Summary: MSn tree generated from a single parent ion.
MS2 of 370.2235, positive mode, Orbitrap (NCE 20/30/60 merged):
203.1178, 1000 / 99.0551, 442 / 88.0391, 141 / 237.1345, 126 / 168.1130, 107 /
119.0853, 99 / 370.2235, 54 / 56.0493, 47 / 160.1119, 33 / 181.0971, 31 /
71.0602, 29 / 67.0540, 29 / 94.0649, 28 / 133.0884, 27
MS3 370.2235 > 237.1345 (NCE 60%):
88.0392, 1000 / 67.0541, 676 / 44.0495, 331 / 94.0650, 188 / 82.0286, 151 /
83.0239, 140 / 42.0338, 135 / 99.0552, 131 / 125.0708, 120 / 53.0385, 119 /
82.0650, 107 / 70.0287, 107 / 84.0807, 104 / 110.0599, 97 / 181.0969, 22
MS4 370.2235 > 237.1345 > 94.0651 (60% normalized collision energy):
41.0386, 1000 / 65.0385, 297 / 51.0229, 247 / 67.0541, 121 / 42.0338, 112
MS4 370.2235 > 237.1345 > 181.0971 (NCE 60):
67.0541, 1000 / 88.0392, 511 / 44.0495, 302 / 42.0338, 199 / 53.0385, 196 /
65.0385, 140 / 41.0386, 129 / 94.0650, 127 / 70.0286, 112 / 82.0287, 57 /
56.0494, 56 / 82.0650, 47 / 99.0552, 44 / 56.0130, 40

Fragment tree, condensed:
C20H28N5O2+ -(C9H11N)-> C11H17N4O2+ -(C5H9N3O2)-> C6H8N+
C20H28N5O2+ -(C9H11N)-> C11H17N4O2+ -(C2H4N2)-> C9H13N2O2+
ADDUCT	[M+H]+
FORMULA	C20H27N5O2
SMILES	Cc1noc(C2CCCN(C(=O)NCCN3CCc4ccccc4C3)C2)n1
